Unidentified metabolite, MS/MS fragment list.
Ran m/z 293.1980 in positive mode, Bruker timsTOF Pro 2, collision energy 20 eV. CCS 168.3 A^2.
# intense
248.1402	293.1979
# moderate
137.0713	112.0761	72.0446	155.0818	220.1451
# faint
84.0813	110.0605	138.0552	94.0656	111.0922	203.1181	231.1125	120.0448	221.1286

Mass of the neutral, [M+H]+ basis: 293.1980 - 1.0073 = 292.1907 Da
Against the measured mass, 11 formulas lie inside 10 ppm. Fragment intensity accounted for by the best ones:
C8H24N10S +0.4 ppm, 59%
C12H25FN4O3 -1.2 ppm, 72%
C15H24N4O2 +2.7 ppm, 99%
C10H25ClN8 +5.7 ppm, 76%
Formula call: C15H24N4O2 | +2.7 ppm | RDBE 6
Formulas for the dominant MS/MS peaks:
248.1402 C13H18N3O2+, loss of dimethylamine or ethylamine (C2H7N)
220.1451 C12H18N3O+, loss of C3H7NO
137.0713 C7H9N2O+, loss of C8H16N2O
112.0761 C6H10NO+, loss of C9H15N3O
84.0813 C5H10N+, loss of C10H15N3O2; tetrahydropyridinium (piperidine type)
72.0446 C3H6NO+, loss of C12H19N3O
Substructures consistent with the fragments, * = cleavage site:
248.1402 *C(=O)N1CCC(c2nc(C3CC3(C)C)no2)CC1
220.1451 *N1CCC(c2nc(C3CC3(C)C)no2)CC1
137.0713 *c1nc(C2CC2(C)C)no1
112.0761 *C(=O)N1CCC(*)CC1
We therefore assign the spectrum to CN(C)C(=O)N1CCC(c2nc(C3CC3(C)C)no2)CC1, a compound of formula C15H24N4O2.
